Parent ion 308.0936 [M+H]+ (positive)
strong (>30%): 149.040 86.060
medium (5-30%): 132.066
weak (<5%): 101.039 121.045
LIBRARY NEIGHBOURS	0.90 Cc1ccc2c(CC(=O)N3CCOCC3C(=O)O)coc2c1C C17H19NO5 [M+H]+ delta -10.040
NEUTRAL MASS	307.0856
CANDIDATE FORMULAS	C15H14FNO5 (+2.4 ppm), C11H19ClN3O3P (+3.5 ppm), C8H11F2N7O4 (+7.4 ppm); 48 CHNOPSFCl formulas within 10 ppm
FORMULA	C15H14FNO5
GROUPS	carboxylic acid; amide; benzene ring; morpholine; furan; aryl fluoride
SMILES	O=C(O)C1COCCN1C(=O)Cc1coc2cc(F)ccc12
INSTRUMENT	Bruker timsTOF Pro 2
COLLISION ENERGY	40 eV
CCS	167.2
